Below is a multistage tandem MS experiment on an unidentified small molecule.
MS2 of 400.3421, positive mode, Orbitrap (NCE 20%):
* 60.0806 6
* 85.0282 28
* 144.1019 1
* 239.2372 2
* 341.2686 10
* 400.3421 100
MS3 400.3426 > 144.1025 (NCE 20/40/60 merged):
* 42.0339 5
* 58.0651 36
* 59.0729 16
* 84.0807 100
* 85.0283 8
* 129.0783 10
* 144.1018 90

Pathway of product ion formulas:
C23H46NO4+ -(C16H32O2)-> C7H14NO2+
Ionized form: [M]+. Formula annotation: C23H46NO4+. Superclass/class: Fatty Acyls / Fatty acid esters. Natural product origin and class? Fatty acids / Fatty esters / Fatty acyl carnitines. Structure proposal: CCCCCCCCCCCCCCCC(=O)OC(CC(=O)O)C[N+](C)(C)C. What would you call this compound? Palmitoylcarnitine. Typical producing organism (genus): Homo.
